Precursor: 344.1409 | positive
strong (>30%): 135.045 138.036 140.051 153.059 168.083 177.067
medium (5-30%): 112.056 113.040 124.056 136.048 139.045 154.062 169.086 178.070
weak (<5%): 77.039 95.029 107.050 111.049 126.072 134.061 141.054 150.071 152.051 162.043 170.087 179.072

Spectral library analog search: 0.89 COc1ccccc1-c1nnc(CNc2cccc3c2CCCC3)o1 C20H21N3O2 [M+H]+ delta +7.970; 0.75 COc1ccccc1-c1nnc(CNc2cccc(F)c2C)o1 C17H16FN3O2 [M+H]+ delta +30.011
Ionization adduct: [M+H]+
Monoisotopic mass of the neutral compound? 343.1332
Which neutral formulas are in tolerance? C18H18FN3O3 (+1.2 ppm), C13H27ClFN3S2 (+5.0 ppm), C13H21N5O4S (+6.4 ppm), C11H23FN3O6P (+8.1 ppm), C10H19F2N5O6 (+9.6 ppm); 57 CHNOPSFCl formulas within 10 ppm
Which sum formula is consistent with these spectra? C18H18FN3O3
Which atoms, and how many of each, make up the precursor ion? C18H19FN3O3+
Which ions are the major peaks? 168.083 C9H11FNO+, 153.059 C8H8FNO+, 140.051 C7H7FNO+, 138.036 C7H5FNO+, 113.040 C6H6FO+
Name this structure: 2-ethoxy-4-fluoro-N-{[5-(2-methoxyphenyl)-1,3,4-oxadiazol-2-yl]methyl}aniline
Give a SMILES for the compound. CCOc1cc(F)ccc1NCc1nnc(-c2ccccc2OC)o1
Instrument: Bruker timsTOF Pro 2
CE: 40 eV
Collision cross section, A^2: 179.2
